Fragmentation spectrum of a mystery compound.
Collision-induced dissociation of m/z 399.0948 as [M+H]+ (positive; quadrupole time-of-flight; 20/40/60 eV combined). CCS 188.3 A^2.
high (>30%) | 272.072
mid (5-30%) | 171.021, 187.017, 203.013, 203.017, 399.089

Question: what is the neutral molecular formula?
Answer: C13H17F3N4O5S
Question: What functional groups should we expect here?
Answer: amide; sulfonamide; pyrrolidine; pyrimidine; trifluoromethyl
Question: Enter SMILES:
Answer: Cn1cc(S(=O)(=O)N2CCCC2C(=O)NCC(F)(F)F)c(=O)n(C)c1=O
